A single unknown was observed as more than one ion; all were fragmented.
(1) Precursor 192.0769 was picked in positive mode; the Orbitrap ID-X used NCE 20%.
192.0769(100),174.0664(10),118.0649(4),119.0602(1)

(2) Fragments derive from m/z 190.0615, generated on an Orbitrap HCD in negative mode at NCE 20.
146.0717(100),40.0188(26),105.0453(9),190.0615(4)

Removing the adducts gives 191.0696 from 192.0769 as [M+H]+; 191.0688 from 190.0615 as [M-H]-.
What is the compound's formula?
C9H9N3O2
Determine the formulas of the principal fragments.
from the [M-H]- precursor, 146.0717 C8H8N3-
Predicted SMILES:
Cn1cccc1-c1cc(C(=O)O)[nH]n1
